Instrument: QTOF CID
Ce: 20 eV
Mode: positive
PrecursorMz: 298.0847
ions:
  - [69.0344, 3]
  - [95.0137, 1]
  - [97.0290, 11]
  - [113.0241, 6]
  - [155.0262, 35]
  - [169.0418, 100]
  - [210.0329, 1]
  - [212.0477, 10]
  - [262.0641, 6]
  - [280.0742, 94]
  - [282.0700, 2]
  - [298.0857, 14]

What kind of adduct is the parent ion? [M+H]+. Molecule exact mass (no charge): 297.0768. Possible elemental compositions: C13H16FN3S2 (+1.5 ppm), C14H16ClNO4 (+2.1 ppm), C12H12F5NO2 (-4.7 ppm), C10H14F3N3O2S (+5.2 ppm); 46 CHNOPSFCl formulas within 10 ppm. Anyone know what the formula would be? C14H16ClNO4. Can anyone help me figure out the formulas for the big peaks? 280.0742 C14H15ClNO3+; 169.0418 C9H10ClO+; 155.0262 C8H8ClO+. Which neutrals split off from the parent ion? H2O (water) to 280.0742. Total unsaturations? 7. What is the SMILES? COc1ccc(CCNC(=O)C2(C(=O)O)CC2)c(Cl)c1.
